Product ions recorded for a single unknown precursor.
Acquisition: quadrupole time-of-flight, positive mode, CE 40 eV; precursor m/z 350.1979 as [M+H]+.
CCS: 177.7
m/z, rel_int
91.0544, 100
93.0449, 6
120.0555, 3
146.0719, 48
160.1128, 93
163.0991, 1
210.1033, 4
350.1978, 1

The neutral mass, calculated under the [M+H]+ assumption, is 350.1979 - 1.0073 = 349.1906 Da.
Q: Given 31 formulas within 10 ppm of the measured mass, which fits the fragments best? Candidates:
C20H23N5O +1.0 ppm, 100%
C17H24FN5O2 -2.2 ppm, 100%
C18H28N3O2P -3.7 ppm, 98%
C19H28ClN3O -4.2 ppm, 98%
Fragment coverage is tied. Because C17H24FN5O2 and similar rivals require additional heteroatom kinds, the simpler C20H23N5O is chosen (+1.0 ppm; RDBE 12).
Fragment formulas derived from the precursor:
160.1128 C11H14N+, loss of C9H10N4O
146.0719 C8H8N3+, loss of C12H16N2O
93.0449 C5H5N2+, loss of C15H19N3O
91.0544 C7H7+, loss of C13H17N5O; benzyl/tropylium
Structure: CC(NC(=O)C1CCCN1Cc1ccccc1)c1nnc2ccccn12 (C20H23N5O).
